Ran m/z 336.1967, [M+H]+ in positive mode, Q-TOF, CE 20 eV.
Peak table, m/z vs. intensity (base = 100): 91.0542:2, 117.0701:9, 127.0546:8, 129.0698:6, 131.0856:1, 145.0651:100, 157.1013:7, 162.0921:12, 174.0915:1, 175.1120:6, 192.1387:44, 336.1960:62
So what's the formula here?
C22H25NO2
Top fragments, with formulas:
192.1387 C12H18NO+; 162.0921 C10H12NO+; 145.0651 C10H9O+; 127.0546 C10H7+; 117.0701 C9H9+
Give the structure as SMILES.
O=C(NCC1(c2ccccc2)CCOCC1)C1CC1c1ccccc1
